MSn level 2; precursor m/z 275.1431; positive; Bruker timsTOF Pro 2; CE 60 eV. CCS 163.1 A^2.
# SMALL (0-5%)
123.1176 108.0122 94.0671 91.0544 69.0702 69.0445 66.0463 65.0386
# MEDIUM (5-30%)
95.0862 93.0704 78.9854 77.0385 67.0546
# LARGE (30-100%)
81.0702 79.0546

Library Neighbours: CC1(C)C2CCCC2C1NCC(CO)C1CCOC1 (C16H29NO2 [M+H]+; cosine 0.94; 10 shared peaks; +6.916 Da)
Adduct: [M+H]+
Candidate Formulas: C12H22N2O3S (+2.6 ppm), C17H19FO2 (-4.0 ppm), C9H20F2N2O5 (+6.5 ppm), C12H22F4S (-7.3 ppm); 17 CHNOPSFCl formulas within 10 ppm
Formula: C12H22N2O3S
Rdbe: 3
Groups: amide, sulfonamide, pyrrolidine
Smiles: CS(=O)(=O)NCC(=O)N1CCCC1C1CCCC1
